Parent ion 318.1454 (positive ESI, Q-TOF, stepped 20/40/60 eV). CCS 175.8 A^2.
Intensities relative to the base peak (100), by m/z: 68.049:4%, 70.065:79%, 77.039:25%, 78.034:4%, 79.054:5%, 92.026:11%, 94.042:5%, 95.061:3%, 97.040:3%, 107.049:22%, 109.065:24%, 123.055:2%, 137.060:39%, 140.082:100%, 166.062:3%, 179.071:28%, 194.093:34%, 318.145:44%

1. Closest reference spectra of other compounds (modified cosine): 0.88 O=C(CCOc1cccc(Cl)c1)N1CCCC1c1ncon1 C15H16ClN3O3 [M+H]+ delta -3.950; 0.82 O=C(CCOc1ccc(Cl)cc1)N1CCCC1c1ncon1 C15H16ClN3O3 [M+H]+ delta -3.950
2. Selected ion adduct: [M+H]+
3. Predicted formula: C16H19N3O4
4. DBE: 9
5. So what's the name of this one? 3-(4-methoxyphenoxy)-1-[2-(1,2,4-oxadiazol-3-yl)pyrrolidin-1-yl]propan-1-one
6. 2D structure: COc1ccc(OCCC(=O)N2CCCC2c2ncon2)cc1
